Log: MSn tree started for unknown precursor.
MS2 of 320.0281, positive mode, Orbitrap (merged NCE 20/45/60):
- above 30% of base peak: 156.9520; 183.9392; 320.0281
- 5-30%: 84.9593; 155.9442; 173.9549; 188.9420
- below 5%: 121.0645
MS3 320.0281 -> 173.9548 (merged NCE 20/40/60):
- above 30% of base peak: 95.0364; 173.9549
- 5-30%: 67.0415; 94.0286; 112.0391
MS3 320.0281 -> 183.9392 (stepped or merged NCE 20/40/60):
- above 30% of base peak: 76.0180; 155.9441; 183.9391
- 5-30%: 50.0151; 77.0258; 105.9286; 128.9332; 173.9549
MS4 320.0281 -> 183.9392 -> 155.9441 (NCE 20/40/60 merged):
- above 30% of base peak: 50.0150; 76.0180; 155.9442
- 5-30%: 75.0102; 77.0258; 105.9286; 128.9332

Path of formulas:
C15H15BrNO2+ -(C10H10O)-> C5H5BrNO+
C15H15BrNO2+ -(C9H12O)-> C6H3BrNO+ -(CO)-> C5H3BrN+
{"adduct": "[M+H]+", "formula": "C15H14BrNO2", "smiles": "CCc1ccc(C)c(OC(=O)c2cncc(Br)c2)c1", "name": "5-ethyl-2-methylphenyl5-bromonicotinate"}
